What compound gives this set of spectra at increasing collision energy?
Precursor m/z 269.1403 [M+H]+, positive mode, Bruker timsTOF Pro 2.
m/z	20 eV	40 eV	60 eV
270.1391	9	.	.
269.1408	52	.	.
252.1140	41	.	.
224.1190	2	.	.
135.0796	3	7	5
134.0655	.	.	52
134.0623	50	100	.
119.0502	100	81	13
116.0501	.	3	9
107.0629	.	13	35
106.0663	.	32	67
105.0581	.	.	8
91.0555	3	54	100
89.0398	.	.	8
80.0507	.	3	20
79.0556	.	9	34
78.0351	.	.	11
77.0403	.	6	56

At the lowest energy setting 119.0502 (C8H7O+) is the base peak; at the highest, 91.0555 (C7H7+) is.
1. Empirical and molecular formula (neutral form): C15H16N4O
2. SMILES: NC(=O)c1cccc(CN2CCc3cncnc3C2)c1
3. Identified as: 3-({5H,6H,7H,8H-pyrido[3,4-d]pyrimidin-7-yl}methyl)benzamide
